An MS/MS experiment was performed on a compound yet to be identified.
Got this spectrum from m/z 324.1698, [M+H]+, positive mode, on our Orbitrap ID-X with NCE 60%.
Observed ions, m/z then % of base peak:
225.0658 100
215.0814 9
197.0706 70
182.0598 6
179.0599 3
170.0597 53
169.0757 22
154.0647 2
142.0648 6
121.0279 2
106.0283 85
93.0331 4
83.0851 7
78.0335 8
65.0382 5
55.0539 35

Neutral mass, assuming [M+H]+: 324.1698 - 1.0073 = 323.1625 Da.
Exam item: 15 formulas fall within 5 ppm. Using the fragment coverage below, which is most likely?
C9H19F2N9O2 -1.4 ppm, 79%
C12H18FN9O +2.1 ppm, 55%
C19H21N3O2 -2.6 ppm, 100%
C10H23FN7O2P -3.0 ppm, 78%
Fragment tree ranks C19H21N3O2 first (-2.6 ppm, RDBE 11).
Fragment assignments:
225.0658 C13H9N2O2+, loss of C6H13N
197.0706 C12H9N2O+, loss of C7H13NO
170.0597 C11H8NO+, loss of C8H14N2O
106.0283 C6H4NO+, loss of C13H18N2O
55.0539 C4H7+, loss of C15H15N3O2
Record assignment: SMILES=c1ncccc1C(=O)Nc1cccc(C(=O)NC2CCCCC2)c1; formula=C19H21N3O2
